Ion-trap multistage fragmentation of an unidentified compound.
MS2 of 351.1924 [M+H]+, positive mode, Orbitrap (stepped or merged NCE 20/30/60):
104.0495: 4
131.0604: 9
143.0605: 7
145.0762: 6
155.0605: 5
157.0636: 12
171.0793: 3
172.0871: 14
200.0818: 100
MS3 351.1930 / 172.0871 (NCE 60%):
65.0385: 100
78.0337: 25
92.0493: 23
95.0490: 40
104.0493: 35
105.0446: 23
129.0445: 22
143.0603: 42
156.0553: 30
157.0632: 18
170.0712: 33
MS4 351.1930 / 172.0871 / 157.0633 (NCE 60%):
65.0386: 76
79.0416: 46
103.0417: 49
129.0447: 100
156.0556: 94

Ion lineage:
C19H23N6O+, minus C9H13N3O gives C10H10N3+, minus CH3 gives C9H7N3+
Question: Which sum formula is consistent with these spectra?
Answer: C19H22N6O
Question: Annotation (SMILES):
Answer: Cn1ccc(Nc2ccc(C(=O)N3CCC(c4ncc[nH]4)CC3)cc2)n1
